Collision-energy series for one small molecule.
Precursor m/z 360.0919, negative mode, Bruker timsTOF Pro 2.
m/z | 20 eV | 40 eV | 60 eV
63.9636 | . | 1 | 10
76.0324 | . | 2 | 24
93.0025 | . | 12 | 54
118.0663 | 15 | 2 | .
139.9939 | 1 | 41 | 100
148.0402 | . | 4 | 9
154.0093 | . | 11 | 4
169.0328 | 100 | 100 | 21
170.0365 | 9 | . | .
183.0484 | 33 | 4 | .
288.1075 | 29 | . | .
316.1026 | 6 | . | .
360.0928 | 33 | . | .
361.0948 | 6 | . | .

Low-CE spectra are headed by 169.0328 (C8H9O2S-); high-CE spectra are headed by 139.9939 (C6H4O2S-).
Question: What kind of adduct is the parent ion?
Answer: [M-H]-
Question: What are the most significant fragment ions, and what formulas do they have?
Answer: 288.1075 C16H18NO2S-; 169.0328 C8H9O2S-; 154.0093 C7H6O2S-; 139.9939 C6H4O2S-; 118.0663 C8H8N-; 93.0025 C2H5O2S-; 76.0324 C6H4-; 63.9636 O2S-
Question: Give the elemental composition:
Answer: C18H19NO5S
Question: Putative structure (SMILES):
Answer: CCS(=O)(=O)c1ccc(C(=O)N(CC(=O)O)Cc2ccccc2)cc1
